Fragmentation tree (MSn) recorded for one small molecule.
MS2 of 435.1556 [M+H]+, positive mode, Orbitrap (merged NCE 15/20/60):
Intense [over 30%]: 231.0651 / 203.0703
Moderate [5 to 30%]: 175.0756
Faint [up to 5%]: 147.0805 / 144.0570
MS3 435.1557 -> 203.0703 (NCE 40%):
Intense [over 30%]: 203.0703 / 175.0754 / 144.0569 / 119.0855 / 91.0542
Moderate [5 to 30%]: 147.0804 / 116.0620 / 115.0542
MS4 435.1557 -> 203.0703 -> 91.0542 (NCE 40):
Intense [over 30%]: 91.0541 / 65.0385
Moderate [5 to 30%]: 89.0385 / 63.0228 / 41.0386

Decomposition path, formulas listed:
C24H23N2O6+ -(C12H12N2O3)-> C12H11O3+
Determine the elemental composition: C24H22N2O6
What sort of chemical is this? Organic acids and derivatives / Carboxylic acids and derivatives
Which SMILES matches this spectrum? Cc1cc(O)c2c(C)c(CC(=O)NC(Cc3c[nH]c4ccccc34)C(=O)O)c(=O)oc2c1
